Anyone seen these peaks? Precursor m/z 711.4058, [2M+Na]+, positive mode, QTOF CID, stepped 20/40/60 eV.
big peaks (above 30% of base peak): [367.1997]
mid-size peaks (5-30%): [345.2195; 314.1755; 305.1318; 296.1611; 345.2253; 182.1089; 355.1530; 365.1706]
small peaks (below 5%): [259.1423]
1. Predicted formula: C20H28N2O3
2. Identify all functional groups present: urea, benzene ring
3. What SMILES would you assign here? O=C(NCc1cccc(COC2CCCC2)c1)NC1CC2CCC1O2
